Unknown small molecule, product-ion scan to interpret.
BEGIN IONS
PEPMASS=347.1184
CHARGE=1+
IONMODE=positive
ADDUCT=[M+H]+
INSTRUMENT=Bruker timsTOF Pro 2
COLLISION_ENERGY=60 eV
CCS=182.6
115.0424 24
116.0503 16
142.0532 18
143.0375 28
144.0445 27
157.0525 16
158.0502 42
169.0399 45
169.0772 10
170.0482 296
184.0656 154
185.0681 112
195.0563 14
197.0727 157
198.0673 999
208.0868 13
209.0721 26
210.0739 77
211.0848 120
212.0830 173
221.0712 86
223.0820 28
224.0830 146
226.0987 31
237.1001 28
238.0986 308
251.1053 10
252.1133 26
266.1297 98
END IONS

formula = C16H18N4O3S
groups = aniline nitrogen, sulfonamide, benzene ring, piperidine, furan, pyrimidine
smiles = NS(=O)(=O)CC1CCN(c2ncnc3c2oc2ccccc23)CC1
